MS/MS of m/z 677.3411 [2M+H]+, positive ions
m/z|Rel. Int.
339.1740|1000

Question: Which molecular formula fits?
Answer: C17H26N2O3S
Question: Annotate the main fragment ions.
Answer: 339.1740 C17H27N2O3S+
Question: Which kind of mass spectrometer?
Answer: Bruker timsTOF Pro 2
Question: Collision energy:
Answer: 40 eV
Question: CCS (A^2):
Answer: 269.9
